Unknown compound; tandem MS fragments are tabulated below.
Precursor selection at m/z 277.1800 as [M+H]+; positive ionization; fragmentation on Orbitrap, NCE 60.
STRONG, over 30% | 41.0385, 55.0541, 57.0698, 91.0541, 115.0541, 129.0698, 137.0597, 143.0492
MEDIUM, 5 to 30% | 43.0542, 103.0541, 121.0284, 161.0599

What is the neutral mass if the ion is [M+H]+? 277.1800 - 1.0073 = 276.1727 Da.
Entry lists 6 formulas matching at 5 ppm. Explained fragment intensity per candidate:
C17H24O3 +0.6 ppm, 92%
C10H24N6OS -1.8 ppm, 40%
C12H25ClN4O +3.7 ppm, 40%
Since C17H24O3 explains more fragment intensity than any rival, it was chosen (+0.6 ppm, RDBE 6).
Main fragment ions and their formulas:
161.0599 C10H9O2+, loss of C7H16O
143.0492 C10H7O+, loss of C7H18O2
137.0597 C8H9O2+, loss of C9H16O
129.0698 C10H9+, loss of C7H16O3
115.0541 C9H7+, loss of C8H18O3
91.0541 C7H7+, loss of C10H18O3; benzyl/tropylium
57.0698 C4H9+, loss of C13H16O3; butyl cation
55.0541 C4H7+, loss of C13H18O3
41.0385 C3H5+, loss of C14H20O3
Portions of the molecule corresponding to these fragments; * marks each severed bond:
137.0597 *C=Cc1ccc(O)c(O*)c1
57.0698 *CCCC
55.0541 *CCCC
State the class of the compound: Cinnamic acids and derivatives / Hydroxycinnamic acids and derivatives
Record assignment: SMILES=CCCCCCCC(=O)C=Cc1ccc(O)c(OC)c1; formula=C17H24O3
